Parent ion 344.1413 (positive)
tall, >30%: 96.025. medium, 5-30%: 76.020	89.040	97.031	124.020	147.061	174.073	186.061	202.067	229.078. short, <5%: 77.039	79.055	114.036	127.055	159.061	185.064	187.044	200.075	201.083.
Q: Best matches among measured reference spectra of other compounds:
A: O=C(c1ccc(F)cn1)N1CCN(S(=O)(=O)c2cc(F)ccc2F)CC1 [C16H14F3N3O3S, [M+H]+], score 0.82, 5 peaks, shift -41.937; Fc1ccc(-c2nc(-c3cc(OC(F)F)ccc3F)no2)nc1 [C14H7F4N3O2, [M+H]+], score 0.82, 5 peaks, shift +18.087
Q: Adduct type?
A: [M+H]+
Q: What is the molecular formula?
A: C18H18FN3O3
Q: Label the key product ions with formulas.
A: 229.078 C13H10FN2O+, 201.083 C12H10FN2+, 186.061 C11H7FN2+, 124.020 C6H3FNO+, 96.025 C5H3FN+
Q: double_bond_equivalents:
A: 11
Q: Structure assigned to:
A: 5-fluoro-N-[4-methyl-3-(morpholine-4-carbonyl)phenyl]pyridine-2-carboxamide
Q: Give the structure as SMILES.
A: Cc1ccc(NC(=O)c2ccc(F)cn2)cc1C(=O)N1CCOCC1
Q: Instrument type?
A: Bruker timsTOF Pro 2
Q: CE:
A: 60 eV
Q: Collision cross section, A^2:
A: 183.1
